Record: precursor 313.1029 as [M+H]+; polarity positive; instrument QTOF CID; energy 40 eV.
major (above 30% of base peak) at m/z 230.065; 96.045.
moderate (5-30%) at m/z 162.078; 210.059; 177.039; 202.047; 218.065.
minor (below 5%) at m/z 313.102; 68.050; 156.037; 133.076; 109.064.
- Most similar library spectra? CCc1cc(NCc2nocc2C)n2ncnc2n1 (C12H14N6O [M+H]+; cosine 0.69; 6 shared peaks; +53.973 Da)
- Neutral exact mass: 312.0946
- Formula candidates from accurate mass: C8H17ClN6O5 (+2.3 ppm), C12H11F3N6O (+3.1 ppm), C11H15F3N2O5 (+7.4 ppm), C11H13FN6O4 (-8.4 ppm), C11H19ClF2N4S (-9.9 ppm); 59 CHNOPSFCl formulas within 10 ppm
- Write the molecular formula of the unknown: C12H11F3N6O
- Note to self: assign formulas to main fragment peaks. 230.065 C8H7F3N5+; 218.065 C7H7F3N5+; 210.059 C8H6F2N5+; 162.078 C7H8N5+; 96.045 C5H6NO+
- Functional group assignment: pyrimidine; trifluoromethyl
- Translate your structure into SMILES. Cc1cc(NCc2nocc2C)n2nc(C(F)(F)F)nc2n1
